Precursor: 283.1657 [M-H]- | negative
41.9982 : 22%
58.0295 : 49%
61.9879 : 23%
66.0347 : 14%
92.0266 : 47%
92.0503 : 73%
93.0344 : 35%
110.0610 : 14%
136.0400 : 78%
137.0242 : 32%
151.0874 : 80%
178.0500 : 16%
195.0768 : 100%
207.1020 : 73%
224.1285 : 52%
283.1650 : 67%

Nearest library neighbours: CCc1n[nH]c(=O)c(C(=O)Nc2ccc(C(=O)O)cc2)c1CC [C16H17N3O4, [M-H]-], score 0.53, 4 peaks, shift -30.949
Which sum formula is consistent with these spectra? C14H24N2O4
Write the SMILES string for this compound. CCC(CC)OC1C=C(C(=O)O)CC(N)C1NC(C)=O
What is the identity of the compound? Oseltamivir acid
Instrument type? Orbitrap ID-X, MSn scans merged into one pseudo-MS2
Which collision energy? stepped or merged NCE 15/20/40/60
